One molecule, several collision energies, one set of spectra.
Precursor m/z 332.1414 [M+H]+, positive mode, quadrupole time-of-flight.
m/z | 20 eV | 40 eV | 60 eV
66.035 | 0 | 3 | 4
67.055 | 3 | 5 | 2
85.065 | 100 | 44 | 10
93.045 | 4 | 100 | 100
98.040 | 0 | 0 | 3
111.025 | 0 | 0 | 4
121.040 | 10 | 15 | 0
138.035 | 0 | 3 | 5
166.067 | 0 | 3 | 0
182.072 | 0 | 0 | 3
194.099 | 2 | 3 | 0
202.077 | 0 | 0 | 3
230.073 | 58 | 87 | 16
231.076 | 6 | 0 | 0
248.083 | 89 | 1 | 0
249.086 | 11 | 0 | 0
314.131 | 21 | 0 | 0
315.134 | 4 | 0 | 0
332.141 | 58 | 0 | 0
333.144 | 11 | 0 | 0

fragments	314.131 C17H17FN3O2+, 248.083 C12H11FN3O2+, 230.073 C12H9FN3O+, 121.040 C6H5N2O+, 85.065 C5H9O+
formula	C17H18FN3O3
smiles	Cc1cnc(C(=O)Nc2cc(F)ccc2OCC2CCCO2)cn1
